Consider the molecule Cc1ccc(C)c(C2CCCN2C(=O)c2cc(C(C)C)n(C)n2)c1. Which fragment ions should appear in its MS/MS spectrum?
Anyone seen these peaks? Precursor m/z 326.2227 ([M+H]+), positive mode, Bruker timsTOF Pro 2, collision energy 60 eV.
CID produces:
81.0448:5[C4H5N2+] 91.0544:3[C7H7+] 93.0449:3[C5H5N2+] 105.0703:3[C8H9+] 107.0608:4[C6H7N2+] 108.0685:25[C6H8N2+] 115.0546:2[C9H7+] 119.0857:4[C9H11+] 128.0623:3[C10H8+] 129.0703:12[C10H9+] 131.0854:2[C10H11+] 136.0636:29[C7H8N2O+] 144.0935:4[C11H12+] 151.0871:100[C8H11N2O+]
CCS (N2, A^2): 177.5
